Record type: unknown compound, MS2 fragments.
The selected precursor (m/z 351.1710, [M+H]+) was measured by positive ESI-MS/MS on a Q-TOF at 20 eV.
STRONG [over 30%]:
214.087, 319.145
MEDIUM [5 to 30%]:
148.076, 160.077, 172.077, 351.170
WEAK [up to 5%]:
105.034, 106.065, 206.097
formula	C21H22N2O3
smiles	COCc1ccccc1NC(=O)CCCc1ncc(-c2ccccc2)o1
name	N-[2-(methoxymethyl)phenyl]-4-(5-phenyl-1,3-oxazol-2-yl)butanamide
